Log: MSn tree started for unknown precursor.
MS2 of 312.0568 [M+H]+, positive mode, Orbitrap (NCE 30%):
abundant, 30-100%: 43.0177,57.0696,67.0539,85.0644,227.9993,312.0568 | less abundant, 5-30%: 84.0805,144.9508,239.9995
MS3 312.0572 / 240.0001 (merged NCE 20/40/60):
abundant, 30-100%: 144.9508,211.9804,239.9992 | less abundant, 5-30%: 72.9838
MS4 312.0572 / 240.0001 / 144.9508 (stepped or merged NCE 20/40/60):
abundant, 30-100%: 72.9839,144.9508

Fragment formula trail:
C13H15ClN3O2S+, minus C4H8O gives C9H7ClN3OS+, minus C4H5N3 gives C5H2ClOS+
Question: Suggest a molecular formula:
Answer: C13H14ClN3O2S
Question: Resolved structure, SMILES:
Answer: O=C(Nc1cnn(CC2CCCO2)c1)c1ccc(Cl)s1
